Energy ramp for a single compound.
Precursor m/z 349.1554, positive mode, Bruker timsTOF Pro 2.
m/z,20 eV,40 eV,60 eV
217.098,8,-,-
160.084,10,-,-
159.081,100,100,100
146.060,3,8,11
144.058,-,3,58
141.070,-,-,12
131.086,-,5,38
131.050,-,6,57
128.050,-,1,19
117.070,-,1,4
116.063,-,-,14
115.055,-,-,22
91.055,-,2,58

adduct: [M+H]+
fragments: 159.081 C11H11O+; 146.060 C9H8NO+; 144.058 C10H8O+; 141.070 C11H9+; 131.086 C10H11+; 131.050 C9H7O+; 128.050 C9H6N+; 116.063 C9H8+
formula: C21H20N2O3
smiles: Cc1c(C(C)NC(=O)C2CC(=O)Nc3ccccc32)oc2ccccc12
